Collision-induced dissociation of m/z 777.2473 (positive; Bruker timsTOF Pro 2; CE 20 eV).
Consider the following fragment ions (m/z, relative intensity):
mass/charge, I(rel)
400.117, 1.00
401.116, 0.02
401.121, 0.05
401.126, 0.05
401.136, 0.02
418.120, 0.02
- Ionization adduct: [2M+Na]+
- Which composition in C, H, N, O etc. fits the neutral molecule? C20H16FN5O2
- Give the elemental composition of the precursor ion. C40H32F2N10NaO4+
